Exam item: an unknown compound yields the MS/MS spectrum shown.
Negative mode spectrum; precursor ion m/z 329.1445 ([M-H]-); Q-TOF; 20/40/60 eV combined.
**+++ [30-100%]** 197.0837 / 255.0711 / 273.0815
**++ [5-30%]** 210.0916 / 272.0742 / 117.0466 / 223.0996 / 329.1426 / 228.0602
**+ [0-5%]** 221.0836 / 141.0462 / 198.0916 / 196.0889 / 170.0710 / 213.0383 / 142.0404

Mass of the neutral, [M-H]- basis: 329.1445 + 1.0073 = 330.1518 Da
Elemental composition C17H22N4OS (+1.0 ppm, RDBE 9), picked from 47 formulas within 10 ppm.
So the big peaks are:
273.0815 C13H13N4OS-, loss of butene (C4H8)
272.0742 C13H12N4OS-, loss of C4H9
255.0711 C13H11N4S-, loss of C4H10O
223.0996 C13H11N4-, loss of C4H10OS
197.0837 C11H9N4-, loss of C6H12OS
The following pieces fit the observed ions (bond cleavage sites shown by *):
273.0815 *S(=O)CCNc1nc2cc(C)nn2c2ccccc12
272.0742 *S(=O)CCNc1nc2cc(C)nn2c2ccccc12
223.0996 *CCNc1nc2cc(C)nn2c2ccccc12
197.0837 *Nc1nc2cc(C)nn2c2ccccc12
Best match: 2-methyl-N-[2-(2-methylpropane-2-sulfinyl)ethyl]pyrazolo[1,5-a]quinazolin-5-amine (C17H22N4OS), SMILES Cc1cc2nc(NCCS(=O)C(C)(C)C)c3ccccc3n2n1
